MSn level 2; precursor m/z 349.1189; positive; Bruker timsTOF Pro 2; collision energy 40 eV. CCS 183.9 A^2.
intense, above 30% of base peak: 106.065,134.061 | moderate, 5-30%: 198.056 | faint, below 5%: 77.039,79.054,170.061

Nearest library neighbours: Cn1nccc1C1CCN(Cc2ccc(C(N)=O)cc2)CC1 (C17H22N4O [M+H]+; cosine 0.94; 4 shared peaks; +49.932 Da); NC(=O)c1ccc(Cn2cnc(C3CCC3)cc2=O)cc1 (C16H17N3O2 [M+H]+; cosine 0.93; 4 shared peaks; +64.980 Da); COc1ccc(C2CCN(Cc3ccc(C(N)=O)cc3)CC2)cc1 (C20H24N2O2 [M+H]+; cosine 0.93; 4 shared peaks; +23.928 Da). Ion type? [M+H]+. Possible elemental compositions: C20H16N2O4 (+1.8 ppm), C8H19F3N8S2 (-2.9 ppm), C10H17FN8O3S (-3.5 ppm), C15H22FO6P (-6.3 ppm); 95 CHNOPSFCl formulas within 10 ppm. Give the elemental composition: C20H16N2O4. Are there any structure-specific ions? 77.039 = phenyl. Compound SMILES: NC(=O)c1ccc(COC(=O)c2cccnc2Oc2ccccc2)cc1.
